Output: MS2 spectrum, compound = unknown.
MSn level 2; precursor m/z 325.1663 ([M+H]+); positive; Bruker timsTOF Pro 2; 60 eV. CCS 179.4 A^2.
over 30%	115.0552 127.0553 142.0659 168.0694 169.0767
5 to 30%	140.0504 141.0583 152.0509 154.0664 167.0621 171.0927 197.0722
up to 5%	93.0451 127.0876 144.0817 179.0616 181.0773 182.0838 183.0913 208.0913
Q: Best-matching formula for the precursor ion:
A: C18H21N4O2+
Q: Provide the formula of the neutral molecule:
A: C18H20N4O2
Q: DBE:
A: 11
Q: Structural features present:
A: amide; lactam; aniline nitrogen; benzene ring; pyridine
Q: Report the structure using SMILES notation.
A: CN1CCC(N(C)C(=O)c2ccnc(-c3ccccc3)c2N)C1=O
Q: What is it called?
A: 3-amino-N-methyl-N-(1-methyl-2-oxopyrrolidin-3-yl)-2-phenylpyridine-4-carboxamide
